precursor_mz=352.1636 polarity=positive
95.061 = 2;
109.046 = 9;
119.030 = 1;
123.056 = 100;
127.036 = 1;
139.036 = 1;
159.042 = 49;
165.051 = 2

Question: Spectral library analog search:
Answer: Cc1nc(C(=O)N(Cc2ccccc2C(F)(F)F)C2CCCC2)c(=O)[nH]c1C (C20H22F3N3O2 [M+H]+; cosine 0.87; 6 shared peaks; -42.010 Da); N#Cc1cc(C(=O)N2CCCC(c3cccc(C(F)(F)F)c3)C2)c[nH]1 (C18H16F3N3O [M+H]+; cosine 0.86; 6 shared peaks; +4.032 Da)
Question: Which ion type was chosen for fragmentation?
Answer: [M+H]+
Question: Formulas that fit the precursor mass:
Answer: C18H20F3N3O (+1.4 ppm), C11H23FN7O3P (-5.9 ppm), C17H28Cl2FNO (+8.9 ppm); 53 CHNOPSFCl formulas within 10 ppm
Question: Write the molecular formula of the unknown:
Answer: C18H20F3N3O
Question: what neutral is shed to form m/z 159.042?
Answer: C10H15N3O
Question: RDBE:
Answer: 9
Question: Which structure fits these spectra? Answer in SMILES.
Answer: Cc1[nH]nc(C(=O)NC2CCCC2c2ccc(C(F)(F)F)cc2)c1C
Question: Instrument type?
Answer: Bruker timsTOF Pro 2
Question: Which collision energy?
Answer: 60 eV
Question: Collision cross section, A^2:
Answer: 176.3
